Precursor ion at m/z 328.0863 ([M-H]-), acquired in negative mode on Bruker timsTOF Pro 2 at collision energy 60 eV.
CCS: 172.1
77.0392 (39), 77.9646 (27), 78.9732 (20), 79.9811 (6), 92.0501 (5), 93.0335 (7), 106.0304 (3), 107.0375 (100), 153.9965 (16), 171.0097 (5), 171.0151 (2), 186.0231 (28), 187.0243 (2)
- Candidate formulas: C14H19NO6S (+0.8 ppm), C17H16ClN3O2 (+1.4 ppm), C15H21ClNO3P (-3.6 ppm), C23H11N3 (-5.2 ppm), C12H13F6N3O (-8.2 ppm); 61 CHNOPSFCl formulas within 10 ppm
- Give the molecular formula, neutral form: C14H19NO6S
- Fragment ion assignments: 186.0231 C7H8NO3S-; 107.0375 C6H5NO-; 77.0392 C6H5-
- Equivalents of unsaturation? 6
- Predicted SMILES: N(C(C(=O)O)C1CCOCC1)S(=O)(=O)c1ccccc1OC
